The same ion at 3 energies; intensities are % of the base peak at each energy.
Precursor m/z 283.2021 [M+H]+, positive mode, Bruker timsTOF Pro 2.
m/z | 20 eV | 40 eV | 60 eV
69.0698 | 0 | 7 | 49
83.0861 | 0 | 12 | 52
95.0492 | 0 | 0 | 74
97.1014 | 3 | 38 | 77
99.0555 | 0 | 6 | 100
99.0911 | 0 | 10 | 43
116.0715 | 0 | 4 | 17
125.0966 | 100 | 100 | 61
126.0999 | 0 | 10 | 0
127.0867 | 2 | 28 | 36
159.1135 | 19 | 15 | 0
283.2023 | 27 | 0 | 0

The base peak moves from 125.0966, C8H13O+, at the lowest energy to 99.0555, C4H7N2O+, at the highest.
Formula	C15H26N2O3
Smiles	COC(=O)N1CCCN(C(=O)C2C(C)(C)C2(C)C)CC1
